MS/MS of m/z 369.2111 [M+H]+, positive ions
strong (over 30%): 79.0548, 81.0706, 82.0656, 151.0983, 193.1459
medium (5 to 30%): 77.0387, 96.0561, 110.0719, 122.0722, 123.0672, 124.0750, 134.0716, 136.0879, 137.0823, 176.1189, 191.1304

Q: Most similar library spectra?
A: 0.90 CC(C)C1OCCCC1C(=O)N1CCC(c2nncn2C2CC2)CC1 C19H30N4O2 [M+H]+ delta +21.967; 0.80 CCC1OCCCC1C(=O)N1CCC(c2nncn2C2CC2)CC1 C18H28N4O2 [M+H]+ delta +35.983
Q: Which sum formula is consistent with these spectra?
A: C18H26F2N4O2
Q: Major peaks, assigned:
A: 151.0983 C7H11N4+; 82.0656 C5H8N+; 81.0706 C6H9+
Q: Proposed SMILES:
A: O=C(C1CCC(OC(F)F)CC1)N1CCC(c2nncn2C2CC2)CC1
Q: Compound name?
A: 4-(4-cyclopropyl-4H-1,2,4-triazol-3-yl)-1-[(1r,4r)-4-(difluoromethoxy)cyclohexanecarbonyl]piperidine
Q: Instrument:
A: Bruker timsTOF Pro 2
Q: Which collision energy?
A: 60 eV
Q: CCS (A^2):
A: 190.2
